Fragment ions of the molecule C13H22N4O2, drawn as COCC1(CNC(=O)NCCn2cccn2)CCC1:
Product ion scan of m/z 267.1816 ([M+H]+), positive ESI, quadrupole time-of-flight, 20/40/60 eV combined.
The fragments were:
strong (>30%): 112.087 [C5H10N3+] 138.067 [C6H8N3O+] 199.145 [C10H19N2O2+]
medium (5-30%): 69.046 [C3H5N2+] 79.055 [C6H7+] 81.071 [C6H9+] 87.056 [C3H7N2O+] 95.061 [C5H7N2+] 130.123 [C7H16NO+] 267.183 [C13H23N4O2+]
weak (<5%): 70.030 [C3H4NO+] 77.040 [C6H5+]
